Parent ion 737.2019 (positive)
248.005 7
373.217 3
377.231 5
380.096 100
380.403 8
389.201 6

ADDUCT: [2M+Na]+
NEUTRAL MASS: 357.1069
FORMULA: C16H23NO4S2
FRAGMENTS: 380.096 C16H23NNaO4S2+, 248.005 C8H10NO4S2+
SMILES: CC(C)(C)C1=CCN(S(=O)(=O)c2ccc(S(C)(=O)=O)cc2)CC1
INSTRUMENT: Bruker timsTOF Pro 2
COLLISION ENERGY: 40 eV
CCS: 271.8
